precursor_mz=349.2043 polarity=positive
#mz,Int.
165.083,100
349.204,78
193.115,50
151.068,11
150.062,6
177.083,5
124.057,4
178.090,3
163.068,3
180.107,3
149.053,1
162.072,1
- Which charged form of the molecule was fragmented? [M+H]+
- MONOISOTOPIC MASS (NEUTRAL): 348.1962
- Formula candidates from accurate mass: C18H25FN4O2 (+2.5 ppm), C18H33FOS2 (+3.8 ppm), C18H34ClO2P (-4.2 ppm), C13H25F5N4O (+6.2 ppm); 33 CHNOPSFCl formulas within 10 ppm
- Candidate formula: C18H25FN4O2
- Equivalents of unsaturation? 8
- Predicted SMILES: CN1CCCN(CC(=O)NC2CCCCNC2=O)c2cc(F)ccc21
- Which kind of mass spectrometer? Bruker timsTOF Pro 2
- Energy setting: stepped 20/40/60 eV
- Collision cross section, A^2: 185.3
